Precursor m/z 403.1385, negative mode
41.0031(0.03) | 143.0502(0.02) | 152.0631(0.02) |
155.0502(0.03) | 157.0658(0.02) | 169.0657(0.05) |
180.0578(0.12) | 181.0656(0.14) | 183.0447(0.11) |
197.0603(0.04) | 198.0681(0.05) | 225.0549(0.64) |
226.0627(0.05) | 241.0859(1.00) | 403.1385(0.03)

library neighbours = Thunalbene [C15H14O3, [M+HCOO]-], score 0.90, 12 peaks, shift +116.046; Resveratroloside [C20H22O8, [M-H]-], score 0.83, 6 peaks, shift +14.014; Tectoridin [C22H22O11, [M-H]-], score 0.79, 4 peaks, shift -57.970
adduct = [M-H]-
neutral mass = 404.1471
formula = C21H24O8
class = Stilbenes / Stilbene glycosides
np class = Shikimates and Phenylpropanoids > Stilbenoids
smiles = COc1cc(O)cc(C=Cc2ccc(OC3OC(CO)C(O)C(O)C3O)cc2)c1
name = Pinostilbenoside
reported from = Pinus sibirica, Pinus sylvestris
instrument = Orbitrap ID-X, MSn scans merged into one pseudo-MS2
collision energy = merged NCE 15/20/40/60
